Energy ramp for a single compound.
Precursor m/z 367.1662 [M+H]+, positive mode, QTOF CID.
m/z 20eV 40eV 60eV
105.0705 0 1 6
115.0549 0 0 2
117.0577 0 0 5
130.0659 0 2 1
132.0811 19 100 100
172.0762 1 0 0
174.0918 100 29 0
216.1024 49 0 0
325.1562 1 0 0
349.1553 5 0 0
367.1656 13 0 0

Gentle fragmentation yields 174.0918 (C11H12NO+) as the main ion, while stronger fragmentation makes 132.0811 (C9H10N+) the main ion.
fragments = 216.1024 C13H14NO2+; 174.0918 C11H12NO+; 132.0811 C9H10N+
formula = C21H22N2O4
smiles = CC(=O)N1CCc2ccccc2C1CC(=O)NCc1cccc(C(=O)O)c1
